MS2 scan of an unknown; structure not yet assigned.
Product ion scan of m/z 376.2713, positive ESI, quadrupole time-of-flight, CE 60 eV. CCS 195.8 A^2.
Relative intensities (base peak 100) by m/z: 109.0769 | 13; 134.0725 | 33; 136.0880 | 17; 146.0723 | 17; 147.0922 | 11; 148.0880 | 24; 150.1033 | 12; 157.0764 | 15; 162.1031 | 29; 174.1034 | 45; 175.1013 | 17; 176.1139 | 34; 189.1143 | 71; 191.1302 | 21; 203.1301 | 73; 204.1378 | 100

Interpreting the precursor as [M+H]+ gives M = 376.2713 - 1.0073, i.e. 375.2640 Da.
14 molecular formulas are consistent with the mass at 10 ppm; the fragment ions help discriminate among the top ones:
C20H33N5O2 +1.6 ppm, 100%
C18H38N3O3P -2.8 ppm, 37%
C25H33N3 -9.1 ppm, 41%
Fragment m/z 203.1301 (C11H15N4+) is derivable from C20H33N5O2 only; C25H33N3 lacks the atoms for it.
Fragment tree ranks C20H33N5O2 first (+1.6 ppm, RDBE 7).
Fragment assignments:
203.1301 C11H15N4+, loss of C9H19NO2
189.1143 C10H13N4+, loss of C10H21NO2
174.1034 C10H12N3+, loss of C10H22N2O2
162.1031 C9H12N3+, loss of C11H22N2O2
134.0725 C7H8N3+, loss of C13H26N2O2
Match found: C20H33N5O2 / c1(C)c(C)nc(C(=O)N2CCC(O)(CC)CC2)nc1N1CCC(N(C)C)C1
